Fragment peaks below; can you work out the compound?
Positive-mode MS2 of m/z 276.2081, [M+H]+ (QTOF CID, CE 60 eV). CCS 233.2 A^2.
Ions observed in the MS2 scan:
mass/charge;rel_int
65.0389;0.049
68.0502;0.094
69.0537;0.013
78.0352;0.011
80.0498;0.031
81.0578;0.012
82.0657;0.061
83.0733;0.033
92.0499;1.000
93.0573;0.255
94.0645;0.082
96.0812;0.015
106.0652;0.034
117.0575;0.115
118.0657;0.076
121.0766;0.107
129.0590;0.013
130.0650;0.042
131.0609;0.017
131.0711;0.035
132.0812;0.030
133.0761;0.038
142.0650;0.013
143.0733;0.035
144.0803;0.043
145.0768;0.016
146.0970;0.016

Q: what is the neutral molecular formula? C16H25N3O. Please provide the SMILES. c1ccc(CN2CCC(NCC3CCCO3)CC2)nc1.
